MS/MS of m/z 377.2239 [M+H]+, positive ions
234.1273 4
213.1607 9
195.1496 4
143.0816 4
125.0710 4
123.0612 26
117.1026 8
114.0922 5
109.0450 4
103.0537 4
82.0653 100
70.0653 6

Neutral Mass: 376.2162
Formula: C21H29FN2O3
Fragments: 213.1607 C11H21N2O2+; 123.0612 C8H8F+; 82.0653 C5H8N+
Smiles: CC(CC(=O)N1CCC(O)(CNC(=O)CC2(C)CC2)C1)c1cccc(F)c1
Instrument: Bruker timsTOF Pro 2
Collision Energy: 40 eV
Ccs: 185.3
